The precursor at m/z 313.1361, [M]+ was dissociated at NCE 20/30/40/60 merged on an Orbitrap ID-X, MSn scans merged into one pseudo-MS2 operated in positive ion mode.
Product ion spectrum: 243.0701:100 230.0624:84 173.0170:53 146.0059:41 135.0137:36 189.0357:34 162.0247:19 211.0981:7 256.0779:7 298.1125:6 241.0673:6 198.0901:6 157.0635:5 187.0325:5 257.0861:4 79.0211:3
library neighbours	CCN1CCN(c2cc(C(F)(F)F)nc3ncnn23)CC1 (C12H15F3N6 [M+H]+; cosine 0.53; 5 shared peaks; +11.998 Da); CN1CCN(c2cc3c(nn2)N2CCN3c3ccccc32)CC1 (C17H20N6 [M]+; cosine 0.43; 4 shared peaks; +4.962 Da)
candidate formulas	C16H19N5S (+1.7 ppm), C15H21ClFN3O (+3.0 ppm), C15H24ClN3S (-4.1 ppm); 15 CHNOPSFCl formulas within 5 ppm
formula	C16H19N5S
smiles	Cc1nc(N2CCN(C)CC2)nc2c1Nc1ccccc1S2
